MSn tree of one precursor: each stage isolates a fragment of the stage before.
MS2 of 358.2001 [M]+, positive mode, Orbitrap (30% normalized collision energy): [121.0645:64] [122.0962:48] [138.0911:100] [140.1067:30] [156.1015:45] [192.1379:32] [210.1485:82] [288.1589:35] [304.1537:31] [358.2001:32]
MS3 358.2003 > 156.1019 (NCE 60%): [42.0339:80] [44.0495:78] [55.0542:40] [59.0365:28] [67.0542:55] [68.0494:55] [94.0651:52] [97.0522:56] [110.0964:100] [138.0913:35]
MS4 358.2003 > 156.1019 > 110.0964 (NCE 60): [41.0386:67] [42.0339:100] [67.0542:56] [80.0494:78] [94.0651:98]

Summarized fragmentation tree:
C21H28NO4+ -(C13H14O2)-> C8H14NO2+ -(CH2O2)-> C7H12N+
Top-ranked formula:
C21H28NO4+
Into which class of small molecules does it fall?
Beta hydroxy acids and derivatives
Which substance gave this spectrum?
cimetropium
Output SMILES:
O1C2C1C1CC(OC(=O)C(CO)c3ccccc3)CC2[N+]1(C)CC1CC1
